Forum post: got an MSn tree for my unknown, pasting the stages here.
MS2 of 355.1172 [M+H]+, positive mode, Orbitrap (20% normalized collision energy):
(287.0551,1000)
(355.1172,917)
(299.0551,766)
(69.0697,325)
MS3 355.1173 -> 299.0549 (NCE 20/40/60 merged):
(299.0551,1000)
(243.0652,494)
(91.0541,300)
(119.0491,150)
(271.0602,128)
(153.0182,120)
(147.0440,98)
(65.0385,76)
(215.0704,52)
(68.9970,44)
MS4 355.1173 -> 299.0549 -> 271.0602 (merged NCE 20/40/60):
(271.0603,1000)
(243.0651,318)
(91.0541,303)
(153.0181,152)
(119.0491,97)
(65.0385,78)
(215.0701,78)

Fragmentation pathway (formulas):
C20H19O6+ -(C4H8)-> C16H11O6+ -(CO)-> C15H11O5+
Give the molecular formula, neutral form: C20H18O6. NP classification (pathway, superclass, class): Shikimates and Phenylpropanoids; Isoflavonoids; Isoflavones. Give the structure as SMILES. c1(O)cc(-c2coc3cc(O)cc(O)c3c2=O)cc(CC=C(C)C)c1O. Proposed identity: Glycyrrhisoflavone. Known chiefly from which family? Fabaceae.
